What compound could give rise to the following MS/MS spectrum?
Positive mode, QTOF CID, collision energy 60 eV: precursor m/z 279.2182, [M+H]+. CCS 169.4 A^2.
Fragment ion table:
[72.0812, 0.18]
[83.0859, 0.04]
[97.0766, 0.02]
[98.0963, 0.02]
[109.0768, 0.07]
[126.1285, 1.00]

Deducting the [M+H]+ adduct from the precursor gives 279.2182 - 1.0073 = 278.2109 Da.
Formula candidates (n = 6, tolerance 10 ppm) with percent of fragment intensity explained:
C15H26N4O +0.9 ppm, 100%
C12H27FN4O2 -3.2 ppm, 99%
C8H23FN10 +6.5 ppm, 95%
Tie-break: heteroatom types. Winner C15H26N4O (+0.9 ppm, RDBE 5); runner-up C12H27FN4O2 needs more element kinds.
Fragment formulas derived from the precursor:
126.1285 C8H16N+, loss of C7H11N3O
109.0768 C6H9N2+, loss of C9H18N2O
83.0859 C6H11+, loss of C9H16N4O
72.0812 C4H10N+, loss of C11H17N3O
Compound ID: 2-(azepan-1-yl)-N-[2-(1-methyl-1H-imidazol-2-yl)ethyl]propanamide; molecular formula C15H26N4O; SMILES n1ccn(C)c1CCNC(=O)C(C)N1CCCCCC1
